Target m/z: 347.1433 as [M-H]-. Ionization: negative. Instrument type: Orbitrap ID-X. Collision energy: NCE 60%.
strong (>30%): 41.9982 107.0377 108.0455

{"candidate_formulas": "C18H24N2O3S (-0.5 ppm), C13H25ClN6OS (+1.9 ppm), C19H17FN6 (+2.0 ppm); 34 CHNOPSFCl formulas within 5 ppm", "formula": "C18H24N2O3S", "rdbe": "8", "smiles": "CCOc1ccccc1NC(=O)NCCC(CCO)c1cccs1"}
